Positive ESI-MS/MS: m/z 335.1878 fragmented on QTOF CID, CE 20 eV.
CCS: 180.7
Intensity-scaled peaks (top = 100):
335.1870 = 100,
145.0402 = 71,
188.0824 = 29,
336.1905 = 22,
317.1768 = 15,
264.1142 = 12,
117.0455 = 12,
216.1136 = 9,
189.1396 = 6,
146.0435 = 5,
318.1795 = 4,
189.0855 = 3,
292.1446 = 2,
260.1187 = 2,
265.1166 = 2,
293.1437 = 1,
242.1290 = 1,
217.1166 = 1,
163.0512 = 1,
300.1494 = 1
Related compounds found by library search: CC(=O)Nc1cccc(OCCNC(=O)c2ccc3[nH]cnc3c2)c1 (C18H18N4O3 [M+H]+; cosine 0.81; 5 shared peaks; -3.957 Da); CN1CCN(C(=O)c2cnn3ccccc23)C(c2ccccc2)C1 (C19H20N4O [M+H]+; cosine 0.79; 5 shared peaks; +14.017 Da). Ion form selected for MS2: [M+H]+. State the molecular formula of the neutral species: C20H22N4O. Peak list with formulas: 317.1768 C20H21N4+; 264.1142 C16H14N3O+; 216.1136 C12H14N3O+; 189.1396 C12H17N2+; 188.0824 C10H10N3O+; 145.0402 C8H5N2O+; 117.0455 C7H5N2+. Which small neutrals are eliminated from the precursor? H2O (water) to 317.1768. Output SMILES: CCC1CN(c2ccccc2)CCN1C(=O)c1ccc2cc[nH]c2n1.
